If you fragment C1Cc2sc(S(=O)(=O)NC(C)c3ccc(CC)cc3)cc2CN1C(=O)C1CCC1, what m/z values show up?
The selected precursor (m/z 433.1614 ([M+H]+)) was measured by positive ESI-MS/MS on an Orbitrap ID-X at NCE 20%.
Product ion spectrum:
- 133.101(100) [C10H13+]
- 433.162(35) [C22H29N2O3S2+]
- 301.068(20) [C12H17N2O3S2+]
- 327.083(20) [C14H19N2O3S2+]
- 220.079(5) [C12H14NOS+]
- 55.054(3) [C4H7+]
- 219.026(2) [C7H11N2O2S2+]
